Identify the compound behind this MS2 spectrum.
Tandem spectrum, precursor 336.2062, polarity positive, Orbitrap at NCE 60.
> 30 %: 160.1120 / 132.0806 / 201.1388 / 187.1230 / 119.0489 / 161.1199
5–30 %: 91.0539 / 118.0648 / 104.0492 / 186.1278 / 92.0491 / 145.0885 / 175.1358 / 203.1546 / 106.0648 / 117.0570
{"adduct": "[M+H]+", "precursor_ion": "C21H26N3O+", "formula": "C21H25N3O", "rdbe": "11", "groups": "amide, aniline nitrogen, benzene ring, piperidine", "smiles": "CC(=NNC(=O)c1ccccc1C)c1ccc(N2CCCCC2)cc1"}
